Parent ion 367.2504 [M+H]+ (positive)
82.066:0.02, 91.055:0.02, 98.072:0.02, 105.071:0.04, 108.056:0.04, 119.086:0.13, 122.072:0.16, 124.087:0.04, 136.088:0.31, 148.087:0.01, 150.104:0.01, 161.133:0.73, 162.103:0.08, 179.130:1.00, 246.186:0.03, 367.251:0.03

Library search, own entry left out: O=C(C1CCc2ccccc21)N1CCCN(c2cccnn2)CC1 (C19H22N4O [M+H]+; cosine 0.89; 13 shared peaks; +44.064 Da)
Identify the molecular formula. C22H30N4O
Exercise: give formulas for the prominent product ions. 179.130 C9H15N4+, 161.133 C12H17+, 136.088 C7H10N3+, 122.072 C6H8N3+, 119.086 C9H11+
Functional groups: amide, benzene ring
Which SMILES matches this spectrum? CC(C)Cc1ccc(C(C)C(=O)N2CCCN(c3cccnn3)CC2)cc1
MS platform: Bruker timsTOF Pro 2
Energy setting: 40 eV
CCS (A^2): 184.9
